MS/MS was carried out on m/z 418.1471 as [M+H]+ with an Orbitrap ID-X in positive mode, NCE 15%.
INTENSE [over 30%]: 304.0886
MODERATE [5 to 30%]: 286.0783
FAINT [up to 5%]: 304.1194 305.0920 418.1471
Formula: C23H17F2N5O. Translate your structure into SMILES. Cc1ccc(-c2cc(C(F)F)n3ncc(C(=O)n4c(C)nc5ccccc54)c3n2)cc1. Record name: 7-(difluoromethyl)-3-[(2-methyl-1H-benzimidazol-1-yl)carbonyl]-5-(4-methylphenyl)pyrazolo[1,5-a]pyrimidine.
